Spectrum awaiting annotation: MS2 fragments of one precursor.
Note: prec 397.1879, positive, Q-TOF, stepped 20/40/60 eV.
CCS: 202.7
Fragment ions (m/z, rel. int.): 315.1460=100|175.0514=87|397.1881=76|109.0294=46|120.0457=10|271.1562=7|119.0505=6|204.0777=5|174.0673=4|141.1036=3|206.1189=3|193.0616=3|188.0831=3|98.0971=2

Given [M+H]+, one obtains M = 397.1879 - 1.0073 = 396.1806 Da.
100 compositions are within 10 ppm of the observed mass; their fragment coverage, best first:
C14H24N10O2S +0.5 ppm, 100%
C18H25FN4O5 -0.7 ppm, 100%
C21H24N4O4 +2.2 ppm, 100%
Parsimony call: C21H24N4O4 (+2.2 ppm, RDBE 12) beats C14H24N10O2S, which covers the fragments equally but needs more heteroatom kinds.
Interpretation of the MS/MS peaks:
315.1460 C16H19N4O3+, loss of C5H6O
271.1562 C15H19N4O+, loss of C6H6O3
204.0777 C10H10N3O2+, loss of C11H15NO2
175.0514 C9H7N2O2+, loss of C12H18N2O2
174.0673 C9H8N3O+, loss of C12H17NO3
120.0457 C7H6NO+, loss of C14H19N3O3
109.0294 C6H5O2+, loss of C15H20N4O2
Verdict: Cc1ccc(C(=O)N2CCC(C)(CNC(=O)c3cc(-c4ccc(C)o4)n[nH]3)C2)o1 (formula C21H24N4O4).
